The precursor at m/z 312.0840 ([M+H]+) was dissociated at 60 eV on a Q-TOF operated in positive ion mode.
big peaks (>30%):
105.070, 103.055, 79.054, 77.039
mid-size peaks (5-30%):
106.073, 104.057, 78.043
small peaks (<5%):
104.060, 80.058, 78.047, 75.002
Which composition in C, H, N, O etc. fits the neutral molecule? C13H17N3O2S2. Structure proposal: CC(C)c1nnc(NS(=O)(=O)CCc2ccccc2)s1. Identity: 2-phenyl-N-[5-(propan-2-yl)-1,3,4-thiadiazol-2-yl]ethane-1-sulfonamide.
